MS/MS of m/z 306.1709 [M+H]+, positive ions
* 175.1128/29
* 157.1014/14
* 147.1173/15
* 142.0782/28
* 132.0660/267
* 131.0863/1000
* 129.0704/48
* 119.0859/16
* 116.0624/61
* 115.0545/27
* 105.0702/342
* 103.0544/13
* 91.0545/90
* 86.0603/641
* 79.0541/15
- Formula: C17H23NO4
- Fragment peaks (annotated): 132.0660 C5H10NO3+; 131.0863 C10H11+; 105.0702 C8H9+; 91.0545 C7H7+; 86.0603 C4H8NO+
- Neutral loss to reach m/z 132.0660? C12H14O
- What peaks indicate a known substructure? 91.0545 = benzyl/tropylium
- Which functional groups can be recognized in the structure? carboxylic acid, amide, benzene ring, morpholine
- SMILES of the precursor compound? Cc1ccc(CCCCC(=O)N2CCOCC2C(=O)O)cc1
- Can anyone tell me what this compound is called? 4-[5-(4-methylphenyl)pentanoyl]morpholine-3-carboxylic acid
- Instrument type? Bruker timsTOF Pro 2
- CE: 40 eV
- CCS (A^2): 170.3
